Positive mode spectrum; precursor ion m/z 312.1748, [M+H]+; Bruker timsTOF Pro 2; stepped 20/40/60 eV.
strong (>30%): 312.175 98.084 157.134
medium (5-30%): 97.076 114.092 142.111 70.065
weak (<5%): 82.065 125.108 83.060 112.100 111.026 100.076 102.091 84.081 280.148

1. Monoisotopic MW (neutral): 311.1667
2. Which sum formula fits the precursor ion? C15H26N3O2S+
3. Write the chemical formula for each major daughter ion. 157.134 C8H17N2O+, 142.111 C7H14N2O+, 114.092 C6H12NO+, 98.084 C5H10N2+, 97.076 C5H9N2+
4. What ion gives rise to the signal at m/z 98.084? C5H10N2+
5. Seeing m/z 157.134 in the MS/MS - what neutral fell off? C7H9NOS
6. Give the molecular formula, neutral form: C15H25N3O2S
7. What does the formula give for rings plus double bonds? 5
8. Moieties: amide; methoxy; tertiary amine; piperazine; thiophene
9. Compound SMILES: COCCN1CCN(CC(=O)NCCc2ccsc2)CC1
